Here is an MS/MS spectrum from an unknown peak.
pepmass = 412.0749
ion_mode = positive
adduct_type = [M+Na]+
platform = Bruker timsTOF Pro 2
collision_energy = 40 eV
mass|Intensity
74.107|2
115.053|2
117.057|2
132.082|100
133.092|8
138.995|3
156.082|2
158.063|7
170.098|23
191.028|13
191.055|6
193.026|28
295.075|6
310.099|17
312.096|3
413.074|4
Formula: C20H20ClNO3S
Smiles: c1(-c2ccccc2Cl)ccc(CNc2cccc(CS(C)(=O)=O)c2C)o1
